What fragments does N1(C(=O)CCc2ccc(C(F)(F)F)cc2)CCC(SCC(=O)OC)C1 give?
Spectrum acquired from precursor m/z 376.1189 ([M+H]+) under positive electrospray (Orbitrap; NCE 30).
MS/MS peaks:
176.0739 100 C7H14NO2S+
70.0649 71 C4H8N+
144.0476 25 C6H10NOS+
270.1098 20 C14H15F3NO+
376.1180 19 C17H21F3NO3S+
173.0572 16 C9H8F3+
159.0472 10 C7H11O2S+
99.0261 5 C5H7S+
